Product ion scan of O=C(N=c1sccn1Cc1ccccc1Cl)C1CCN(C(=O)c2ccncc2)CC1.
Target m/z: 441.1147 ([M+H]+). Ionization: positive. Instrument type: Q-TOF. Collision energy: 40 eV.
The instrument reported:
125.016 100 C7H6Cl+
225.026 35 C10H10ClN2S+
441.116 17 C22H22ClN4O2S+
189.103 10 C11H13N2O+
106.030 5 C6H4NO+
107.037 5
80.050 3 C5H6N+
79.042 2 C5H5N+
210.071 2
